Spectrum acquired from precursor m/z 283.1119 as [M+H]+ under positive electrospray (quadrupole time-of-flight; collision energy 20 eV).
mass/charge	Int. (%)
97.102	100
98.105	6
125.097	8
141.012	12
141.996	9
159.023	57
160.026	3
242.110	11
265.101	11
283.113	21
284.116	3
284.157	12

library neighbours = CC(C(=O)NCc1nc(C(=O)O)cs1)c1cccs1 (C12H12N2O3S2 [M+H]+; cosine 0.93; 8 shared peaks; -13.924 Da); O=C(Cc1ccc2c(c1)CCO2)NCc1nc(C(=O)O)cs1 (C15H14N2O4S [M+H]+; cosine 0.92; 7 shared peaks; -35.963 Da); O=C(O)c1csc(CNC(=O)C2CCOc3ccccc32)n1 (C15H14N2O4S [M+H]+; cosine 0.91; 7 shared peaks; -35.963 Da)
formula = C13H18N2O3S
smiles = C(=O)(O)c1csc(CNC(=O)C2CCCC(C)C2)n1
